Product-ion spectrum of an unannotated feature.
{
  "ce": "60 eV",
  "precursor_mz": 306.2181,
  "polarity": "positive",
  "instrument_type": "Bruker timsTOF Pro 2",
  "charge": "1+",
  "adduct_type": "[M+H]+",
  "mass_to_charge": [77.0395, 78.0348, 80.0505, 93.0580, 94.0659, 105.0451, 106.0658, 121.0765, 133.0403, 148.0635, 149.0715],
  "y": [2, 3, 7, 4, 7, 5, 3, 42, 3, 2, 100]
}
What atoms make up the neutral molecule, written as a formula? C17H27N3O2. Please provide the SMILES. CCCOC1CCCN(C(=O)Nc2ccc(C)nc2C)CC1.
